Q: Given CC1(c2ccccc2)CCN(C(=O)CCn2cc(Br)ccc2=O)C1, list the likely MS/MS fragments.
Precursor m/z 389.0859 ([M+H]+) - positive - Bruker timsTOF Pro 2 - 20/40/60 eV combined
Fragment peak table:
short, <5% | 84.045 / 84.081 / 91.054 / 105.070 / 130.078 / 173.955
medium, 5-30% | 117.070 / 145.102 / 160.112 / 162.128 / 227.966 / 389.087
tall, >30% | 216.139
CCS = 185.7
